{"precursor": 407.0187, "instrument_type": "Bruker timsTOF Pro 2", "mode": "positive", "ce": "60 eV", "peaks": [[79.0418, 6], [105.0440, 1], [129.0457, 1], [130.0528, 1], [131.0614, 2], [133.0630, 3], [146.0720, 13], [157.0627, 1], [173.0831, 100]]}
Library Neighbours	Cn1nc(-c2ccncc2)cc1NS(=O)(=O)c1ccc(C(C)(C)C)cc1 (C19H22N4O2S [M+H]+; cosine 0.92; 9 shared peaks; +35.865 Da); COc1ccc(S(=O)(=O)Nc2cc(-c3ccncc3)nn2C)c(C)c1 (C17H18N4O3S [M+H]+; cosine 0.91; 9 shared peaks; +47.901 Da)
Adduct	[M+H]+
Formula	C16H15BrN4O2S
Groups	sulfonamide, benzene ring, pyridine, pyrazole, aryl bromide
Smiles	Cc1cc(S(=O)(=O)Nc2cc(-c3ccncc3)nn2C)ccc1Br
